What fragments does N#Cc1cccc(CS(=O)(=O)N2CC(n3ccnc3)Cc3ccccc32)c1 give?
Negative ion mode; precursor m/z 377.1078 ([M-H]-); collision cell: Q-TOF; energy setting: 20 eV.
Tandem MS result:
(67.0311 | 0.18) (C3H3N2-)
(102.0352 | 0.09) (C7H4N-)
(116.0505 | 1.00) (C8H6N-)
(131.0370 | 0.03)
(146.0248 | 0.19)
(177.9970 | 0.47) (C8H4NO2S-)
(179.0043 | 0.74)
(180.0125 | 0.88) (C8H6NO2S-)
(198.1039 | 0.08) (C12H12N3-)
(245.1084 | 0.17)
(309.0711 | 0.29) (C17H13N2O2S-)
(312.1388 | 0.11)
(313.1468 | 0.41)
(377.1085 | 0.54) (C20H17N4O2S-)
CCS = 183.5
